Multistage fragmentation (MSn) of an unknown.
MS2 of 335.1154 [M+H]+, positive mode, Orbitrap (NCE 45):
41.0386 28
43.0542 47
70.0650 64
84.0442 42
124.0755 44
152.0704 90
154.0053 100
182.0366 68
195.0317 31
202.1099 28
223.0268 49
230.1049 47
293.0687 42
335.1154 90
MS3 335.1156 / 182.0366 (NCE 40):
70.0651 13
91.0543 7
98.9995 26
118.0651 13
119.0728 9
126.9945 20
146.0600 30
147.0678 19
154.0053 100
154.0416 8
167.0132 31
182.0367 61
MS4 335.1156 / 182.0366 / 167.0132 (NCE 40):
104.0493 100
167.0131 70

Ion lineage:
C17H20ClN2O3+, minus C8H11NO2 gives C9H9ClNO+, minus CH3 gives C8H6ClNO+
Q: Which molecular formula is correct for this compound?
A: C17H19ClN2O3
Q: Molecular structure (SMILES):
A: c1(C)nc(C(C)C)oc1C(=O)N1CC(C)Oc2c(Cl)cccc21
